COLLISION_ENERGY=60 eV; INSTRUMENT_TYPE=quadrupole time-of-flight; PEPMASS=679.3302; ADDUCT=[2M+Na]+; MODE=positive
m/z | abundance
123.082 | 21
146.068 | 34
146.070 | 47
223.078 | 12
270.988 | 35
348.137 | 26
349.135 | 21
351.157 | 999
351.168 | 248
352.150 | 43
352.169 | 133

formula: C18H21FN4O
groups: urea, benzene ring, aryl fluoride
smiles: CC1CCc2c(F)cccc2C1NC(=O)N(C)Cc1cnccn1
